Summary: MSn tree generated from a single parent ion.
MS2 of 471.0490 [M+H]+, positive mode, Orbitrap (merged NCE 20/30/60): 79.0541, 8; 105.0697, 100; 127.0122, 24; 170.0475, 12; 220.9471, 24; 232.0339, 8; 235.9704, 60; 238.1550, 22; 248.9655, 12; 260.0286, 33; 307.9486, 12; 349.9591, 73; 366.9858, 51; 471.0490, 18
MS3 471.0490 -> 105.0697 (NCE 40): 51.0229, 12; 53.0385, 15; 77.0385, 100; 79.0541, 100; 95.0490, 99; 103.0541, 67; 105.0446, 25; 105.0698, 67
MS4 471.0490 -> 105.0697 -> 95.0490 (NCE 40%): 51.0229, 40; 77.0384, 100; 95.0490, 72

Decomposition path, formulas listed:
C21H20BrN4O2S+ -(C13H11BrN4O2S)-> C8H9+
Formula: C21H19BrN4O2S. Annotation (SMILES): CC(NC(=O)CSc1nnc(-c2cc3cc(Br)ccc3o2)n1C)c1ccccc1.
